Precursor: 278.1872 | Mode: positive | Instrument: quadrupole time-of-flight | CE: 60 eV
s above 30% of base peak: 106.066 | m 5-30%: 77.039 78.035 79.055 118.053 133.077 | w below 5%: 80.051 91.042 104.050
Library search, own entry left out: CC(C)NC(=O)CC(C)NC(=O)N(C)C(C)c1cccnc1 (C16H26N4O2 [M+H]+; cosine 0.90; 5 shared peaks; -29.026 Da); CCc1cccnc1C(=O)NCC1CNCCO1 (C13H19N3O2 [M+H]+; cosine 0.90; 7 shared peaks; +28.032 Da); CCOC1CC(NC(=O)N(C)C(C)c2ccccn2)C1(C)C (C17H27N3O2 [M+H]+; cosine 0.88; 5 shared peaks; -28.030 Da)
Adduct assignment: [M+H]+
Formulas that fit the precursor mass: C13H28NO3P (-2.7 ppm), C15H23N3O2 (+3.2 ppm), C10H24ClN7 (+6.3 ppm), C12H27N3O2S (-8.9 ppm); 9 CHNOPSFCl formulas within 10 ppm
What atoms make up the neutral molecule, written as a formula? C15H23N3O2
Precursor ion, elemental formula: C15H24N3O2+
Main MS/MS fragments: 106.066 C7H8N+; 78.035 C5H4N+; 77.039 C6H5+
What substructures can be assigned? amide, tertiary amine, pyridine, morpholine
Which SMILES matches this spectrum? CCc1cccnc1C(=O)NCC(C)N1CCOCC1
